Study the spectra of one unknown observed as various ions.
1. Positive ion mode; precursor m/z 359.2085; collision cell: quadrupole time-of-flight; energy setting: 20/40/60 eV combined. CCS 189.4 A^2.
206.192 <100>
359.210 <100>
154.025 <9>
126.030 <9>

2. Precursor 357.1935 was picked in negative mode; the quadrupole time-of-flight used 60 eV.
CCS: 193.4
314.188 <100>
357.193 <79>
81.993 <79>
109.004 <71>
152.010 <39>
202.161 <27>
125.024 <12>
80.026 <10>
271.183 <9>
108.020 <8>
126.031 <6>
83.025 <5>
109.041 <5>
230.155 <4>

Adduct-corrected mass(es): 358.2012 from 359.2085 as [M+H]+; 358.2008 from 357.1935 as [M-H]-.
formula	C19H26N4O3
fragments	from the [M-H]- precursor, 314.188 C18H24N3O2-; 202.161 C14H20N-; 152.010 C5H2N3O3-; 109.004 C4HN2O2-; 80.026 C3H2N3-
smiles	Nc1c(C(=O)N2CCC3(CC2)C2CC4CC(C2)CC3C4)[nH]c(=O)[nH]c1=O
name	5-amino-6-({spiro[adamantane-2,4'-piperidin]-1'-yl}carbonyl)-1,2,3,4-tetrahydropyrimidine-2,4-dione
